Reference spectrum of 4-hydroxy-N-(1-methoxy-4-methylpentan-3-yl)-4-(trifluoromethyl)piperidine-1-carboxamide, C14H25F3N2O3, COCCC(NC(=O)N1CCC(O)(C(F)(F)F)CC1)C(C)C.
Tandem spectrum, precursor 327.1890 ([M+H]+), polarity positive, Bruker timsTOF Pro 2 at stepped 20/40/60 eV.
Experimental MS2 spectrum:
#mz|intensity|label
77.0195|0.09|C3H3F2+
83.0853|0.10|C6H11+
115.0358|0.23|C6H5F2+
125.0212|0.07|C4H4F3O+
132.0622|0.20|C6H8F2N+
135.0419|0.14|C6H6F3+
152.0687|0.28|C6H9F3N+
170.0790|1.00|C6H11F3NO+
196.0584|0.98|C7H9F3NO2+
213.0847|0.16|C7H12F3N2O2+
295.1634|0.97|C13H22F3N2O2+
327.1893|0.59|C14H26F3N2O3+
Ion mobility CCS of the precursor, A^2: 172.7
